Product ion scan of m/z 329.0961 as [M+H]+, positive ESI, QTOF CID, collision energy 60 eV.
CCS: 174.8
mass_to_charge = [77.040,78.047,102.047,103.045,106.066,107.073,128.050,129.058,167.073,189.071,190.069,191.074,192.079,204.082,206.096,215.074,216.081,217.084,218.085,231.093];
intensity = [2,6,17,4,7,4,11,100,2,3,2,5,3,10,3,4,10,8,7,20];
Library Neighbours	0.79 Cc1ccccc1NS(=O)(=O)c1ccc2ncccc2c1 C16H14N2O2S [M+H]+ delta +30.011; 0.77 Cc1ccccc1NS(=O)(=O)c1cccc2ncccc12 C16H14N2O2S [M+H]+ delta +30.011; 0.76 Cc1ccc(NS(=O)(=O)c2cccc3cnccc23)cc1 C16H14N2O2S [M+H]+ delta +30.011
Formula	C17H16N2O3S
Precursor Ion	C17H17N2O3S+
Smiles	COCc1cccc(NS(=O)(=O)c2ccc3ncccc3c2)c1
Name	N-[3-(methoxymethyl)phenyl]quinoline-6-sulfonamide
